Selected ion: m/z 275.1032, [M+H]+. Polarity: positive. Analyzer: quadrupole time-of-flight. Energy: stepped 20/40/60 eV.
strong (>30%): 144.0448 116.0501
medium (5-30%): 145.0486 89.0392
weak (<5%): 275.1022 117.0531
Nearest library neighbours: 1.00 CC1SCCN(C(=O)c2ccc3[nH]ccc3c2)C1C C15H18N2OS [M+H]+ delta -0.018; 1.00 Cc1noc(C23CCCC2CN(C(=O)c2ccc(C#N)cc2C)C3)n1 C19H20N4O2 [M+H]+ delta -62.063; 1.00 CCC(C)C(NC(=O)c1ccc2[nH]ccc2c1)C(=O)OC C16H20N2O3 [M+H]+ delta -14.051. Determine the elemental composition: C14H14N2O4. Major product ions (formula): 144.0448 C9H6NO+; 116.0501 C8H6N+. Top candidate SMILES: C1C(C(=O)O)OCCN1C(=O)c1cccc2cc[nH]c12. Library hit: 4-(1H-indole-7-carbonyl)morpholine-2-carboxylic acid.
